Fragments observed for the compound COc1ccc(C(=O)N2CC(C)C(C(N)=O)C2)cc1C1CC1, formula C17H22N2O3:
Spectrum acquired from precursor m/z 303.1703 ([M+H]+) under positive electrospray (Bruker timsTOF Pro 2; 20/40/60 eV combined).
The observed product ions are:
303.171 4 C17H23N2O3+
175.076 100 C11H11O2+
147.081 4 C10H11O+
132.057 8 C9H8O+
131.050 5 C9H7O+
117.070 3 C9H9+
115.054 13 C9H7+
104.062 6 C8H8+
103.054 4 C8H7+
91.054 11 C7H7+
78.046 2 C6H6+
77.039 2 C6H5+
Ion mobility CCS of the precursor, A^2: 175.6
